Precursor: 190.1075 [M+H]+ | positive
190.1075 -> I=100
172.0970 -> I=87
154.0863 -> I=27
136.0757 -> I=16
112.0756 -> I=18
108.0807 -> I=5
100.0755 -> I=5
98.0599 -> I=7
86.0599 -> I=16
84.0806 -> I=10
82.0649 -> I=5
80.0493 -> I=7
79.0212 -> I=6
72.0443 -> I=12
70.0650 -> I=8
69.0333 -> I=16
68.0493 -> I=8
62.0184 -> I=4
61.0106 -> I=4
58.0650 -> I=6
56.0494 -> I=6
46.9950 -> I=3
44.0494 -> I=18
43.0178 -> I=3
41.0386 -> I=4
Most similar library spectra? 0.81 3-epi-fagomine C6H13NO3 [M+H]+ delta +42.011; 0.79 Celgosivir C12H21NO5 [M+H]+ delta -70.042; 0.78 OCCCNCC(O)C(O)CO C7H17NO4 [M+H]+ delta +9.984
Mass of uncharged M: 189.1001
Chemical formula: C8H15NO4
Interpreted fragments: 172.0970 C8H14NO3+; 154.0863 C8H12NO2+; 44.0494 C2H6N+
Any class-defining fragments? 84.0806 = tetrahydropyridinium (piperidine type), 70.0650 = pyrrolinium (proline/pyrrolidine immonium)
To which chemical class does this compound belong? Organoheterocyclic compounds / Indolizidines
Assigned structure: OC1CN2CCC(O)C2C(O)C1O
Proposed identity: castanospermine
Natural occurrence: Castanospermum australe
Which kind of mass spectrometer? Orbitrap ID-X
CE: NCE 20/30/60 merged
